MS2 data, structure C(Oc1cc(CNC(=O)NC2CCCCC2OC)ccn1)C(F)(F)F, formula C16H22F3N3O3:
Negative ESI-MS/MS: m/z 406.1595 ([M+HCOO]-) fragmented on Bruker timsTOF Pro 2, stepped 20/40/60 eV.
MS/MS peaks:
MZ	Relative intensity	ion
93.022	30	C5H3NO-
117.046	22	C7H5N2-
121.040	65	C6H5N2O-
145.041	107	C8H5N2O-
165.047	81	C8H6FN2O-
176.032	80	C7H5F3NO-
185.053	95	C8H7F2N2O-
231.039	128	C9H6F3N2O2-
360.153	999	C16H21F3N3O3-
406.159	187
